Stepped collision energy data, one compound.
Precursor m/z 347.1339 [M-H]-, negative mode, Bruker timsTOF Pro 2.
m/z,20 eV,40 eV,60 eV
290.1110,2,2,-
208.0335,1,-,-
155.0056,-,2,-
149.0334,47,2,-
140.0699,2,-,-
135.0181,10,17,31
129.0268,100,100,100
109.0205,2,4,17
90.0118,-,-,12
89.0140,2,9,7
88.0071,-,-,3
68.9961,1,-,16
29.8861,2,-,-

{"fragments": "149.0334 C5H4F3N2-, 135.0181 C4H2F3N2-, 129.0268 C5H3F2N2-, 109.0205 C5H2FN2-, 68.9961 CF3-", "formula": "C14H19F3N4O3", "smiles": "CNC(=O)C1(COC)CCCN1C(=O)Cn1ccc(C(F)(F)F)n1"}
